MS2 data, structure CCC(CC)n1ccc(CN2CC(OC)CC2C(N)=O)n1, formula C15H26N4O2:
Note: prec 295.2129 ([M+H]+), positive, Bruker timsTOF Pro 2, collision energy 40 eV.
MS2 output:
Big peaks (over 30%): m/z 81.0454 [C4H5N2+]
Mid-size peaks (5 to 30%): m/z 109.0766 [C6H9N2+]	151.1234 [C9H15N2+]
Small peaks (up to 5%): m/z 95.0610 [C5H7N2+]
Collision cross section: 171.2
